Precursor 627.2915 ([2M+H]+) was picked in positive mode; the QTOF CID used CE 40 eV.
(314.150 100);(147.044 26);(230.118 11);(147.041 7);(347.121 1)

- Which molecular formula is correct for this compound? C17H19N3O3
- Assign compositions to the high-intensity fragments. 314.150 C17H20N3O3+; 230.118 C14H16NO2+; 147.044 C9H7O2+
- What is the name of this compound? N-[(1S,2R)-2-(1H-pyrazol-4-yloxy)cyclopentyl]-1,3-dihydro-2-benzofuran-5-carboxamide
- Give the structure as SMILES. O=C(NC1CCCC1Oc1cn[nH]c1)c1ccc2c(c1)COC2
